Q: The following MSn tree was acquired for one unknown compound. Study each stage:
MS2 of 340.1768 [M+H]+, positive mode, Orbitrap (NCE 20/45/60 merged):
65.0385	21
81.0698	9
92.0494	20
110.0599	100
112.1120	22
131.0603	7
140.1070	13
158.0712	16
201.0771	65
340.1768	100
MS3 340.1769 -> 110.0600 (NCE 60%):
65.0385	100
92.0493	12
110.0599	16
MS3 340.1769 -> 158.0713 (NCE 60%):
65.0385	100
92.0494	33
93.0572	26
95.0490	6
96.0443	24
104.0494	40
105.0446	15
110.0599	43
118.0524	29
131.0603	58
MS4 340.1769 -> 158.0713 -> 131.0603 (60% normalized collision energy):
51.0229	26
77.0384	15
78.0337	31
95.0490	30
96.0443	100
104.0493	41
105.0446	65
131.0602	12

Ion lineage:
C18H22N5O2+ -(C12H14N4O)-> C6H8NO+
C18H22N5O2+ -(C9H14N2O2)-> C9H8N3+ -(CHN)-> C8H7N2+
{"formula": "C18H21N5O2", "smiles": "CN1C(=O)N(c2ccnn2Cc2ccccn2)C(=O)C12CCCCC2"}
